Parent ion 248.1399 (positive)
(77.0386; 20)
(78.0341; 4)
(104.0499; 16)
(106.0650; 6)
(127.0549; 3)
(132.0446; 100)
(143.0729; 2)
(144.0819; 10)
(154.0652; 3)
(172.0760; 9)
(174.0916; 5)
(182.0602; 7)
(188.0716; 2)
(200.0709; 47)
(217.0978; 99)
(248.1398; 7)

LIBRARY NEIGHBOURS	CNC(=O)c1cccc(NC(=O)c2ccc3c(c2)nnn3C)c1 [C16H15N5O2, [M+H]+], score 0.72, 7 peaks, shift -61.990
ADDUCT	[M+H]+
CANDIDATE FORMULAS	C13H17N3O2 (+2.2 ppm), C10H18FN3O3 (-2.4 ppm), C12H22ClNO2 (-5.2 ppm), C8H18ClN7 (+5.7 ppm), C8H17F4N3O (+7.5 ppm); 6 CHNOPSFCl formulas within 10 ppm
FORMULA	C13H17N3O2
FRAGMENTS	217.0978 C12H13N2O2+; 200.0709 C12H10NO2+; 132.0446 C8H6NO+
DIAGNOSTIC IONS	77.0386 = phenyl
SMILES	C(N)(=O)C1(C(=O)Nc2cccc(CNC)c2)CC1
INSTRUMENT	Bruker timsTOF Pro 2
COLLISION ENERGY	stepped 20/40/60 eV
CCS	154.5
